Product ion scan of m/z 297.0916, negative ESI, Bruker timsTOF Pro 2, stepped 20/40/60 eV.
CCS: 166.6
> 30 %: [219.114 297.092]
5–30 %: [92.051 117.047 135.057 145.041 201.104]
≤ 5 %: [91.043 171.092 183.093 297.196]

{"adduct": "[M-H]-", "formula": "C13H18N2O4S", "rdbe": "6", "smiles": "CS(=O)(=O)Nc1ccccc1C(=O)NCC1CCCO1"}
